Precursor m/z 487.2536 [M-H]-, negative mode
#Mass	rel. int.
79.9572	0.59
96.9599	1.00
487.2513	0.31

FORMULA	C25H41FO6S
PRECURSOR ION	C25H40FO6S-
FRAGMENTS	96.9599 HO4S-; 79.9572 O3S-
DIAGNOSTIC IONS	96.9599 = hydrogen sulfate, 79.9572 = SO3 radical anion
SMILES	CC(CCC(=O)CF)C1CCC2C3C(O)CC4CC(OS(=O)(=O)O)CCC4(C)C3CCC12C
INSTRUMENT	Orbitrap ID-X, MSn scans merged into one pseudo-MS2
COLLISION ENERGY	merged NCE 20/40/60
